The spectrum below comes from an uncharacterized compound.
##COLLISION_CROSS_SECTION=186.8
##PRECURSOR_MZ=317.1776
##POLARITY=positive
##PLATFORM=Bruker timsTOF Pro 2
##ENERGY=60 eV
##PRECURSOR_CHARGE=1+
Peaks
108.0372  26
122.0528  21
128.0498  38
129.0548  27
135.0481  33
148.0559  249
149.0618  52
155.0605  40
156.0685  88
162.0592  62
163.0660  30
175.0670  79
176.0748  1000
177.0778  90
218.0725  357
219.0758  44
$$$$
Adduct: [M+H]+
Precursor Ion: C17H22FN4O+
Fragments: 218.0725 C11H9FN3O+; 176.0748 C10H9FN2+; 156.0685 C10H8N2+
Formula: C17H21FN4O
Smiles: CC1(C)CCCN1C(=O)NCc1ccc(-n2ccnc2)c(F)c1
